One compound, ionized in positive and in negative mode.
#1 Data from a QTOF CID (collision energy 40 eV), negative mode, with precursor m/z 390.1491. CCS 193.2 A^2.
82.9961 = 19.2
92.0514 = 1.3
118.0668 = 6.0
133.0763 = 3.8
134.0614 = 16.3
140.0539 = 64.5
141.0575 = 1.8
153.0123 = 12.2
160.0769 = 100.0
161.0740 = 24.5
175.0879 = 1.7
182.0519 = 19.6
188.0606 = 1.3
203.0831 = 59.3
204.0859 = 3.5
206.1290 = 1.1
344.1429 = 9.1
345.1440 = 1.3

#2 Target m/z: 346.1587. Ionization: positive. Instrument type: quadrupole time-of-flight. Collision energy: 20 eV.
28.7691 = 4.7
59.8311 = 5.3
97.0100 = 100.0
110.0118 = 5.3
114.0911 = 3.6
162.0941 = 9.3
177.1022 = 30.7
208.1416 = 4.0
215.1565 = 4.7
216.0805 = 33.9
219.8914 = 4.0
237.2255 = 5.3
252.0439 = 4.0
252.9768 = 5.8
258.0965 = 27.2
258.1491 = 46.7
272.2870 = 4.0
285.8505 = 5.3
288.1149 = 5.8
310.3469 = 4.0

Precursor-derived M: 345.1509 from 390.1491 as [M+HCOO]-, 345.1514 from 346.1587 as [M+H]+.
1. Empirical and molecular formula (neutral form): C18H23N3O2S
2. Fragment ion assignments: from the [M+H]+ precursor, 288.1149 C15H18N3OS+, 258.0965 C15H16NOS+, 177.1022 C10H13N2O+, 114.0911 C6H12NO+, 97.0100 C5H5S+
3. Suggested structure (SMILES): c1(CN(CC)C(=O)NC(C)c2cccc(NC(C)=O)c2)cccs1
